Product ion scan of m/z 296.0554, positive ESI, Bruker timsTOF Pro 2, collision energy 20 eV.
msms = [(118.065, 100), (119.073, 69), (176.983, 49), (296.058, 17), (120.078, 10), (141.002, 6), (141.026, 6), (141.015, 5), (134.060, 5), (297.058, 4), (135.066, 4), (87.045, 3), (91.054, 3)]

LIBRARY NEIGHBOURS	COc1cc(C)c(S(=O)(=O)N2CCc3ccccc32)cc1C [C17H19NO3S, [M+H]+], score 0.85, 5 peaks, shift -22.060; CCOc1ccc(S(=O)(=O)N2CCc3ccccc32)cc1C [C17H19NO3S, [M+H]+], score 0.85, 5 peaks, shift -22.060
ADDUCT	[M+H-NH3]+
NEUTRAL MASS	312.0744
CANDIDATE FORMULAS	C8H14ClFN6O4 (-0.8 ppm), C14H14F2N2O2S (+0.9 ppm), C14H17O6P (-5.1 ppm), C19H14ClFO (+9.5 ppm); 72 CHNOPSFCl formulas within 10 ppm
FORMULA	C14H14F2N2O2S
FRAGMENTS	176.983 C6H3F2O2S+; 141.002 C6H5O2S+; 119.073 C8H9N+; 118.065 C8H8N+
SMILES	NC(CNS(=O)(=O)c1cc(F)ccc1F)c1ccccc1
